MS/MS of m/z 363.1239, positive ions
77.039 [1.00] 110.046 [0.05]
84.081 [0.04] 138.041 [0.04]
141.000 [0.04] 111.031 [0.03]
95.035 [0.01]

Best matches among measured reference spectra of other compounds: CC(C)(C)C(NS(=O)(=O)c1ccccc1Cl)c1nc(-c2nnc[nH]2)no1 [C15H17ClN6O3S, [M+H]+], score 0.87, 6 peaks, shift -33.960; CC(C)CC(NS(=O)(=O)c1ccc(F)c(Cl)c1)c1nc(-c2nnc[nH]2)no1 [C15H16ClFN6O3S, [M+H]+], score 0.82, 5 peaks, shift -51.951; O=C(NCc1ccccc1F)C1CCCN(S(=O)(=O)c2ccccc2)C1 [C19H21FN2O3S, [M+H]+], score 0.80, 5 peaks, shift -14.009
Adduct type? [M+H]+
What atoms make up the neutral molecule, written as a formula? C15H18N6O3S
Formula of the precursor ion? C15H19N6O3S+
Which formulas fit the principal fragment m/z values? 110.046 C3H4N5+; 84.081 C5H10N+; 77.039 C6H5+
Annotated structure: CC(C)(C)C(NS(=O)(=O)c1ccccc1)c1nc(-c2nnc[nH]2)no1
Instrument: Bruker timsTOF Pro 2
Energy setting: 60 eV
Collision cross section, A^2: 189.1
